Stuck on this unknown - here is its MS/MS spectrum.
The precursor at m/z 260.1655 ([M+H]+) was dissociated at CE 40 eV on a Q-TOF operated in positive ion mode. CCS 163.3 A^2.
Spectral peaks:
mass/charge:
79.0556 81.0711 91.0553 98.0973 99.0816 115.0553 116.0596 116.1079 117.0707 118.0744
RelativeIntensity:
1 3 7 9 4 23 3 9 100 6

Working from [M+H]+: M = 260.1655 - 1.0073 = 259.1582 Da.
8 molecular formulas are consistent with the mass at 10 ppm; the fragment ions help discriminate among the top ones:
C9H21N7S +1.2 ppm, 20%
C16H21NO2 +3.8 ppm, 94%
C11H22ClN5 +7.1 ppm, 15%
C9H18FN7O +9.8 ppm, 24%
Formula C16H21NO2 matches the most product ion signal (+3.8 ppm, 7 rings plus double bonds).
Can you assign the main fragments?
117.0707 C9H9+, loss of C7H13NO2
116.1079 C6H14NO+, loss of C10H8O
115.0553 C9H7+, loss of C7H15NO2
99.0816 C6H11O+, loss of C10H11NO
98.0973 C6H12N+, loss of C10H10O2
91.0553 C7H7+, loss of C9H15NO2; benzyl/tropylium
Likely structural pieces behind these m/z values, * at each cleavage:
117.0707 *C1Cc2ccccc2C1
116.1079 *N1CCCC1(C)CO
115.0553 *C1Cc2ccccc2C1
99.0816 *CCCC(*)(C)CO
The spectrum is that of [1-(2,3-dihydro-1H-indene-2-carbonyl)-2-methylpyrrolidin-2-yl]methanol, C16H21NO2, SMILES CC1(CO)CCCN1C(=O)C1Cc2ccccc2C1.
